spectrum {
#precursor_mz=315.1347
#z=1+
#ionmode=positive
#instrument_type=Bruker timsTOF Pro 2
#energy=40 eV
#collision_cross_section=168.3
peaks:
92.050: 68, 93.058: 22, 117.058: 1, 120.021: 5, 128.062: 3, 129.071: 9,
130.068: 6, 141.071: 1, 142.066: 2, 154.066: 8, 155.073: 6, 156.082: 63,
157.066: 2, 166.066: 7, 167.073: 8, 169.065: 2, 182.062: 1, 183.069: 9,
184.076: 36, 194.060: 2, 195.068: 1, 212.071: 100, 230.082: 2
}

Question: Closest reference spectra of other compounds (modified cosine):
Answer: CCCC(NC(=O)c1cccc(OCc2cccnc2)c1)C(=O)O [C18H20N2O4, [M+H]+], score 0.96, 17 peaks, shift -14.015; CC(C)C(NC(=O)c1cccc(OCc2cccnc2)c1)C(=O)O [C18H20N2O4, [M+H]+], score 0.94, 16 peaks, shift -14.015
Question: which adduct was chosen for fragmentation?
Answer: [M+H]+
Question: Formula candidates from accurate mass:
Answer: C17H18N2O4 (+2.4 ppm), C13H24ClFO5 (-7.0 ppm), C10H15FN8O3 (+7.4 ppm), C11H23ClN2O6 (+9.4 ppm); 49 CHNOPSFCl formulas within 10 ppm
Question: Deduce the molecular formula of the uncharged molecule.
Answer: C17H18N2O4
Question: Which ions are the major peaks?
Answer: 212.071 C13H10NO2+, 184.076 C12H10NO+, 156.082 C11H10N+, 93.058 C6H7N+, 92.050 C6H6N+
Question: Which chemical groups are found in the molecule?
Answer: carboxylic acid; amide; benzene ring; pyridine
Question: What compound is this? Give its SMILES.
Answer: CCC(NC(=O)c1cccc(OCc2cccnc2)c1)C(=O)O
